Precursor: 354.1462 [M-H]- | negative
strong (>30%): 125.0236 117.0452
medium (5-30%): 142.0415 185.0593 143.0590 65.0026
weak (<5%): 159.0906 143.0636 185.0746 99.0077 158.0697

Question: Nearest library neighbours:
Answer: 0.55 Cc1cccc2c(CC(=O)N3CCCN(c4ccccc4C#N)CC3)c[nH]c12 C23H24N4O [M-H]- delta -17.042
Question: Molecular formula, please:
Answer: C19H21N3O4
Question: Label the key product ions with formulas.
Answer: 125.0236 C6H5O3-, 117.0452 C7H5N2-, 65.0026 C4HO-
Question: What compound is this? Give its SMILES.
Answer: COC(=O)c1coc(C(=O)NC(C)c2nc3ccccc3n2C(C)C)c1
Question: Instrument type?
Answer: Bruker timsTOF Pro 2
Question: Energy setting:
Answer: 40 eV
Question: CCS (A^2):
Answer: 193.0
